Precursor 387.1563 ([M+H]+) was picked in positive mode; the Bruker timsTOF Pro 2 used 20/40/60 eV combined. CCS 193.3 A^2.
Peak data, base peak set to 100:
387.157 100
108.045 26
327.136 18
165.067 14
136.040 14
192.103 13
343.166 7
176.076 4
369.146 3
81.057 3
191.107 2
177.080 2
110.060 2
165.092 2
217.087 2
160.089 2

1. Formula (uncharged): C20H22N2O6
2. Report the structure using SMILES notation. COc1cc2c(cc1OC)C(CC(=O)O)N(C(=O)c1cccc(=O)n1C)CC2
